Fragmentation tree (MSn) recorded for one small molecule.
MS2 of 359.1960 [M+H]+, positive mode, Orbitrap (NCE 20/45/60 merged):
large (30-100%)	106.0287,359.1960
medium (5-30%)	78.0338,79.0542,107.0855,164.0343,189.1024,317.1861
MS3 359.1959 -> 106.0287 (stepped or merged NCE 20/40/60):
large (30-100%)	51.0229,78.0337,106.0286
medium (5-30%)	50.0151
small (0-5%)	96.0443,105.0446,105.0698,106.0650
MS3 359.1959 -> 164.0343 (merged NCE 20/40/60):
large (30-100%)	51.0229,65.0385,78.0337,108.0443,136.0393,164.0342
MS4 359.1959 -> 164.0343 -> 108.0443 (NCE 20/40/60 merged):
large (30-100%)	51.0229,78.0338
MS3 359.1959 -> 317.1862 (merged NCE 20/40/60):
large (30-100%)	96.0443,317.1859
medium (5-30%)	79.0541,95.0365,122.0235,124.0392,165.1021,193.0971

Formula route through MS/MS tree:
C20H27N2O4+ -(C14H23NO3)-> C6H4NO+
C20H27N2O4+ -(C12H21NO)-> C8H6NO3+ -(C2O2)-> C6H6NO+
C20H27N2O4+ -(C2H2O)-> C18H25N2O3+
1. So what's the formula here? C20H26N2O4
2. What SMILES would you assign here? COC(=O)c1ccnc(C(=O)N2CC(C)(C)OC3(CC4CCC3C4)C2)c1
